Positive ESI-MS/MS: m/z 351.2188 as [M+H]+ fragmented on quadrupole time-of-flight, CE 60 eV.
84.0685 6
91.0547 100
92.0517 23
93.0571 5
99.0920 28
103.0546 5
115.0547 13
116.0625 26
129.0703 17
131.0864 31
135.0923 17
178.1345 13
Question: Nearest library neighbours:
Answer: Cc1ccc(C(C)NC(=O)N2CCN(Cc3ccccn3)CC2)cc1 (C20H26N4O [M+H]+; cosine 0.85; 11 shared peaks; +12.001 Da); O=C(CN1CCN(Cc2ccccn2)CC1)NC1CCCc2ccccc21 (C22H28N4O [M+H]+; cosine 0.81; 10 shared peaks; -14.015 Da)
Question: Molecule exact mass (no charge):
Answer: 350.2107
Question: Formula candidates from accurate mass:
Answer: C21H26N4O (+2.5 ppm), C20H31ClN2O (-2.8 ppm), C17H31FO6 (+3.0 ppm), C17H34O5S (-3.3 ppm), C10H26N10O4 (-6.6 ppm); 26 CHNOPSFCl formulas within 10 ppm
Question: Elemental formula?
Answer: C21H26N4O
Question: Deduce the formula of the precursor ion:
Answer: C21H27N4O+
Question: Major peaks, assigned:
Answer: 131.0864 C10H11+; 99.0920 C5H11N2+; 91.0547 C7H7+
Question: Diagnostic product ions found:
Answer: 91.0547 = benzyl/tropylium
Question: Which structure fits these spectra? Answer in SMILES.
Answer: O=C(NC(c1ccccc1)C1CC1)N1CCN(Cc2ccccn2)CC1
